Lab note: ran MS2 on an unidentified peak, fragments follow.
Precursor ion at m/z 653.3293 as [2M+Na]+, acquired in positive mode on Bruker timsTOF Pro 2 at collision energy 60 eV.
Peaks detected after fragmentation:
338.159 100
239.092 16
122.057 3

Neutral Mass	315.1695
Precursor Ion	C32H42N10NaO4+
Fragments	338.159 C16H21N5NaO2+; 239.092 C13H11N4O+
Formula	C16H21N5O2
Rdbe	9
Groups	amide; alcohol; nitrile; piperidine; pyrrolidine; pyrimidine
Smiles	Cc1cc(C#N)nc(N2CCCC(O)(C(=O)N3CCCC3)C2)n1
Name	2-[3-hydroxy-3-(pyrrolidine-1-carbonyl)piperidin-1-yl]-6-methylpyrimidine-4-carbonitrile
